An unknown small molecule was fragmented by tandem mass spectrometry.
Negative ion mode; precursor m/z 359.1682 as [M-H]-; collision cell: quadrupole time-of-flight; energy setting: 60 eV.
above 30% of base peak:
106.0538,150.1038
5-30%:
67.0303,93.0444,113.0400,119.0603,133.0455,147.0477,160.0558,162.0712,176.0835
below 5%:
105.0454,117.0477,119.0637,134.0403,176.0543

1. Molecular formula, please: C19H22F2N4O
2. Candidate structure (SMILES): O=C(NCC1(c2ccc(F)cc2F)CC1)N1CCCCC1c1cn[nH]c1
3. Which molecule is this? N-{[1-(2,4-difluorophenyl)cyclopropyl]methyl}-2-(1H-pyrazol-4-yl)piperidine-1-carboxamide
